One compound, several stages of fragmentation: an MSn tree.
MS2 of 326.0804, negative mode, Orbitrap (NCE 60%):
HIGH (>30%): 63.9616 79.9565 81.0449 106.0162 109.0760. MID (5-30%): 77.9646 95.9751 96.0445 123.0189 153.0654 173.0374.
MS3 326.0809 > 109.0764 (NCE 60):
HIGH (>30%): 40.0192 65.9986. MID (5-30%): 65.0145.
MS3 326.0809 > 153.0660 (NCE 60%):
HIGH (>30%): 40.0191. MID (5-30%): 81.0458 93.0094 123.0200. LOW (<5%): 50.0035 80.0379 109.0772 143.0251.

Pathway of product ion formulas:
C13H16N3O5S- -(C7H7NO5S)-> C6H9N2-
C13H16N3O5S- -(C6H7NO3S)-> C7H9N2O2-
{"adduct": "[M-H]-", "formula": "C13H17N3O5S", "name": "(3,5-DIMETHYL-4-ISOXAZOLYL)METHYL 2-ETHYL-5-METHYL-2H-1,2,6-THIADIAZINE-4-CARBOXYLATE 1,1-DIOXIDE", "smiles": "CCN1C=C(C(=O)OCc2c(C)noc2C)C(C)=NS1(=O)=O"}
